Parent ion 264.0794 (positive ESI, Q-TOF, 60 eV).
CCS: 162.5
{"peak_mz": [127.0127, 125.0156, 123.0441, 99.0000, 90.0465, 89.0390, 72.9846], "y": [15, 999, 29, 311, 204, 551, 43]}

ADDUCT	[M+H]+
FORMULA	C14H14ClNO2
SMILES	Cc1cc(C)c(C(=O)NCc2ccc(Cl)cc2)o1
